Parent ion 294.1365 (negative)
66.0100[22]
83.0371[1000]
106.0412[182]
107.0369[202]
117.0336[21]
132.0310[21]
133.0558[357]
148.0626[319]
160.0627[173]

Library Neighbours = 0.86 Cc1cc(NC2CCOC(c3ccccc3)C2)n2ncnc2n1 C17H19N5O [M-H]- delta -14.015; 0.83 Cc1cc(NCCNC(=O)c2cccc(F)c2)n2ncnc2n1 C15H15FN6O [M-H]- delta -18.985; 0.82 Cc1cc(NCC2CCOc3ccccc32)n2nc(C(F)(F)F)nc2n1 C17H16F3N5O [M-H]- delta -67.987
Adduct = [M-H]-
Neutral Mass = 295.1433
Candidate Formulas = C13H26FNOS2 (-0.7 ppm), C16H17N5O (+1.6 ppm), C12H22FNO6 (+2.2 ppm), C11H17F4N5 (+6.0 ppm), C13H21N5OS (-9.8 ppm); 20 CHNOPSFCl formulas within 10 ppm
Formula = C16H17N5O
Fragments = 160.0627 C7H6N5-; 148.0626 C6H6N5-
Groups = benzene ring; pyrimidine
Smiles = Cc1cc(NCC2CCOc3ccccc32)n2ncnc2n1
Instrument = Bruker timsTOF Pro 2
Collision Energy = 60 eV
Ccs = 175.5
